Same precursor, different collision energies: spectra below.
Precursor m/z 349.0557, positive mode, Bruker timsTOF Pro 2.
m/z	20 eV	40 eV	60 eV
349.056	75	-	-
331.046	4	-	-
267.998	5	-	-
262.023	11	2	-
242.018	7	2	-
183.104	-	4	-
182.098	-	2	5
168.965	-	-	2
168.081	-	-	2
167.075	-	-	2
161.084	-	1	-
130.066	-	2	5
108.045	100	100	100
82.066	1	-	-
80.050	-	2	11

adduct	[M+H]+
formula	C16H17BrN2O2
smiles	Cc1[nH]ccc1C(=O)N1CCOC(c2cccc(Br)c2)C1
